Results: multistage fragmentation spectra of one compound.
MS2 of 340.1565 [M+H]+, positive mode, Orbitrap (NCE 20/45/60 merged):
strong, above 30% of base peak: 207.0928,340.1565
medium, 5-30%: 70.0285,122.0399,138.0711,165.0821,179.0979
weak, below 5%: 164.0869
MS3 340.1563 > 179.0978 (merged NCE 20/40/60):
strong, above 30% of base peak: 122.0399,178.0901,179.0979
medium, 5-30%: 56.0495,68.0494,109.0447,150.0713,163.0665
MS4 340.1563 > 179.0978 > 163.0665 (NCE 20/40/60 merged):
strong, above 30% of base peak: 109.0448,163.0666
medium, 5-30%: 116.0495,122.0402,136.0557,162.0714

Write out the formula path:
C18H19FN5O+ -(C8H7N3O)-> C10H12FN2+ -(CH4)-> C9H8FN2+
Formula	C18H18FN5O
Smiles	Cc1cn2nc(C(=O)N3CCN(c4ccccc4F)CC3)ccc2n1
